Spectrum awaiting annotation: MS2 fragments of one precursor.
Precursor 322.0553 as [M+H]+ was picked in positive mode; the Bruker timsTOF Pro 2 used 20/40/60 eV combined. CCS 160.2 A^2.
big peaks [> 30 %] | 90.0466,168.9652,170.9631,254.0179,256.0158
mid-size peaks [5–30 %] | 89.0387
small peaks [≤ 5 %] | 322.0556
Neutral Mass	321.0477
Fragments	254.0179 C11H13BrNO+; 168.9652 C7H6Br+; 90.0466 C7H6+; 89.0387 C7H5+
Formula	C14H16BrN3O
Rdbe	8
Groups	amide; benzene ring; imidazole; aryl bromide
Smiles	CC(=O)N(CCn1ccnc1)Cc1ccccc1Br
Name	N-[(2-bromophenyl)methyl]-N-[2-(1H-imidazol-1-yl)ethyl]acetamide
